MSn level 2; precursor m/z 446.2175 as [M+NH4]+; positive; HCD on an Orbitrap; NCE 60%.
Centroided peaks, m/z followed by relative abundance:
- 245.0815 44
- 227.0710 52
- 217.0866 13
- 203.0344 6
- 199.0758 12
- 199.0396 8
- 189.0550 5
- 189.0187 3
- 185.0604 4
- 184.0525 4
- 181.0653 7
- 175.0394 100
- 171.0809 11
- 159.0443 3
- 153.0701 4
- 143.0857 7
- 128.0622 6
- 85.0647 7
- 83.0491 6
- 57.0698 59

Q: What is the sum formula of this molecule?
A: C24H28O7
Q: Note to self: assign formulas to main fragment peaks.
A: 245.0815 C14H13O4+, 227.0710 C14H11O3+, 217.0866 C13H13O3+, 175.0394 C10H7O3+, 57.0698 C4H9+
Q: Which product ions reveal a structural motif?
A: 57.0698 = butyl cation
Q: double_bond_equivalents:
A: 11
Q: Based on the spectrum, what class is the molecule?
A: Phenylpropanoids and polyketides > Coumarins and derivatives > Pyranocoumarins
Q: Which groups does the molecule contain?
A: ester, benzene ring
Q: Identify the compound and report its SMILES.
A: CC(C)=CC(=O)OC1c2c(ccc3ccc(=O)oc23)OC(C)(C)C1OC(=O)CC(C)C
Q: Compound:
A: [8,8-dimethyl-10-(3-methylbut-2-enoyloxy)-2-oxo-9,10-dihydropyrano[2,3-f]chromen-9-yl] 3-methylbutanoate
Q: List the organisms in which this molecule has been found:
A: Glehnia littoralis
